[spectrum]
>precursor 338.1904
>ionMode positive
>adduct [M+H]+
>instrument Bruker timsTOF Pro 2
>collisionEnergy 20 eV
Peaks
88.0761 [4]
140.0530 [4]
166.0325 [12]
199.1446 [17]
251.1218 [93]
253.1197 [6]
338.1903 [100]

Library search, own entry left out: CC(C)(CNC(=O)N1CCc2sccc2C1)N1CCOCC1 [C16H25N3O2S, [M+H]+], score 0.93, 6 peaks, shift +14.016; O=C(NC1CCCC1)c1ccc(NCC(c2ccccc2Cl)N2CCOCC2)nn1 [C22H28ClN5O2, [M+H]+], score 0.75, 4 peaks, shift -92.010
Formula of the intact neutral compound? C17H27N3O2S
Main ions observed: 251.1218 C13H19N2OS+; 199.1446 C10H19N2O2+; 166.0325 C8H8NOS+; 140.0530 C7H10NS+; 88.0761 C4H10NO+
Index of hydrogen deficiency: 6
Predicted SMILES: CCC(C)(CNC(=O)N1CCc2sccc2C1)N1CCOCC1
